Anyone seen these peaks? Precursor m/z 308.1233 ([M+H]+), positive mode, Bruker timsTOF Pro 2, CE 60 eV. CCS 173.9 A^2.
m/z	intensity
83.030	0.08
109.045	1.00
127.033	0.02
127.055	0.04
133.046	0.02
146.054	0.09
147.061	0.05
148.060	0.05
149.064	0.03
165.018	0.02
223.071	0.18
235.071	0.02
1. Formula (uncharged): C15H18FN3OS
2. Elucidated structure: Cc1nc(NC(=O)C(C)CN)sc1Cc1ccc(F)cc1
